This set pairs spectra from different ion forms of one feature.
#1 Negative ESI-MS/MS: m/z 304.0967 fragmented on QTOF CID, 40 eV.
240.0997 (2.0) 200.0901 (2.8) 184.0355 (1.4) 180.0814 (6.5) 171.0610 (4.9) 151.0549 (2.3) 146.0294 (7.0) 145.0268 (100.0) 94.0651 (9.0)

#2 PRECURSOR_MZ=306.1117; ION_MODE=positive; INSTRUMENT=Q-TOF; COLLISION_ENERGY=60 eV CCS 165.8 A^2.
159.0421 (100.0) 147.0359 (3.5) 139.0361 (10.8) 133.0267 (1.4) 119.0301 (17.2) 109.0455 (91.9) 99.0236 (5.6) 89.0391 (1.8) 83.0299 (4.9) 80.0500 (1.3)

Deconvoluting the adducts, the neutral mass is 305.1040 from 304.0967 as [M-H]-, 305.1044 from 306.1117 as [M+H]+.
- Write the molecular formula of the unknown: C14H15F4NO2
- Identify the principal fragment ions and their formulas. from the [M+H]+ precursor, 159.0421 C8H6F3+, 99.0236 C5H4FO+
- Structure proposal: O=C(O)C1(CF)CCN(Cc2cccc(C(F)(F)F)c2)C1
- Compound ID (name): 3-(fluoromethyl)-1-{[3-(trifluoromethyl)phenyl]methyl}pyrrolidine-3-carboxylic acid
